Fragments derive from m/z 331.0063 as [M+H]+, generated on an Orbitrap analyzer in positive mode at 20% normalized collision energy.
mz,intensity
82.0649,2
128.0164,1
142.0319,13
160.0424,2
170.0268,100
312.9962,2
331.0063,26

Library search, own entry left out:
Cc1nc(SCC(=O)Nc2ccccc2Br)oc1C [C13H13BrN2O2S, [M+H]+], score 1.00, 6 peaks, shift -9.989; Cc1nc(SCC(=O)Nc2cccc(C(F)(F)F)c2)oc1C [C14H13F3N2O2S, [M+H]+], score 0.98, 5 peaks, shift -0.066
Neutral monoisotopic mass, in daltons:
329.9997
Predicted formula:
C13H12Cl2N2O2S
Give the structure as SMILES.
Cc1nc(SCC(=O)Nc2ccc(Cl)cc2Cl)oc1C
